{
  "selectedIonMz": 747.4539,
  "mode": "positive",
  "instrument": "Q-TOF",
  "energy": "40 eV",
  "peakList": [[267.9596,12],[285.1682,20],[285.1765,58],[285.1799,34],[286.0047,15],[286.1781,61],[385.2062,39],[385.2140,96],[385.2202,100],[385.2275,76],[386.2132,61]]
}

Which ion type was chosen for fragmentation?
[2M+Na]+
Which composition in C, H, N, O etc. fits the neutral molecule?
C19H30N4O3
Fragmentation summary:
385.2202 C19H30N4NaO3+, 285.1682 C14H22N4NaO+
Structure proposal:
CC(C)C(NC(=O)OC(C)(C)C)C(=O)Nc1ccc(N2CCCC2)cn1
